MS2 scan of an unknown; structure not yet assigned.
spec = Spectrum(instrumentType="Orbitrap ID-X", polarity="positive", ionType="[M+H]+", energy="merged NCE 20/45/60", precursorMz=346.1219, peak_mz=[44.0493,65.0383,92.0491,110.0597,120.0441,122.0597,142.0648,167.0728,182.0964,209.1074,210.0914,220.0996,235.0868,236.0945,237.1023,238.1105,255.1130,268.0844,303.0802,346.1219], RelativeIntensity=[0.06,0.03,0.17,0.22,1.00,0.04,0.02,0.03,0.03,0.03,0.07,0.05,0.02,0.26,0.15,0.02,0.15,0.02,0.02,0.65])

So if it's [M+H]+, the molecule itself is 346.1219 - 1.0073 = 345.1146 Da.
Formula: C17H19N3O3S, -0.3 ppm, RDBE 10 (one of 37 candidates at 5 ppm).
How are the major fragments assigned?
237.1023 C15H13N2O+, loss of C2H7NO2S
236.0945 C15H12N2O+, loss of C2H8NO2S
122.0597 C7H8NO+, loss of C10H12N2O2S
120.0441 C7H6NO+, loss of C10H14N2O2S
92.0491 C6H6N+, loss of C11H14N2O3S
44.0493 C2H6N+, loss of C15H14N2O3S
Pieces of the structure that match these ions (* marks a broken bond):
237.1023 *c1ccc2c(c1)N(C(=O)c1ccc(C)nc1)CC2
236.0945 *c1ccc2c(c1)N(C(=O)c1ccc(C)nc1)CC2
122.0597 *C(=O)c1ccc(C)nc1
120.0441 *C(=O)c1ccc(C)nc1
Verdict: Cc1ccc(C(=O)N2CCc3ccc(S(=O)(=O)N(C)C)cc32)cn1 (formula C17H19N3O3S).
